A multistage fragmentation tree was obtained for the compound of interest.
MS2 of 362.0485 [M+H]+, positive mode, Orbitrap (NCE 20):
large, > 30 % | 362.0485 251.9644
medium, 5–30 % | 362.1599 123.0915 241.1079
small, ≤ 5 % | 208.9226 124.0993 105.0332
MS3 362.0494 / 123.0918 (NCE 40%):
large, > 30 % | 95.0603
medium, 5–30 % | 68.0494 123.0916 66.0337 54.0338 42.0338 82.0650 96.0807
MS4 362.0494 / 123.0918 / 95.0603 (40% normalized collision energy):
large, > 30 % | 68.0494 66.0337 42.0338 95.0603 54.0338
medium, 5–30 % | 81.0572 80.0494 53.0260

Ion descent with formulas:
C14H18Cl2N3O2S+, minus C7H7Cl2NO2S gives C7H11N2+, minus C2H4 gives C5H7N2+
- Anyone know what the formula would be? C14H17Cl2N3O2S
- Output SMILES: CCn1ncc(CN(C)S(=O)(=O)c2cc(Cl)ccc2Cl)c1C
